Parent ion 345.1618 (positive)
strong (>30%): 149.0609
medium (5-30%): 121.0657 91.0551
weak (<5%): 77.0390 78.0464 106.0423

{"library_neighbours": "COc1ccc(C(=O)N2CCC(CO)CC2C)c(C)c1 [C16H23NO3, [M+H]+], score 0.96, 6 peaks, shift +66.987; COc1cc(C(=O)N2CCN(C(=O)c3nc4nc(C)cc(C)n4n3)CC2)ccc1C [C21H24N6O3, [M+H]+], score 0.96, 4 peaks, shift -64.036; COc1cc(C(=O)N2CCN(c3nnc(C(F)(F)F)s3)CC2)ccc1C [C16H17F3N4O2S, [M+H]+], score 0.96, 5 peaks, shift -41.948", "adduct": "[M+H]+", "formula": "C19H21FN2O3", "fragments": "77.0390 C6H5+", "diagnostic_ions": "77.0390 = phenyl", "groups": "amide; methoxy; benzene ring; aryl fluoride", "smiles": "COc1ccc(C(=O)NCCNC(=O)Cc2ccc(F)cc2)c(C)c1", "instrument": "Bruker timsTOF Pro 2", "collision_energy": "20/40/60 eV combined", "ccs": "188.2"}
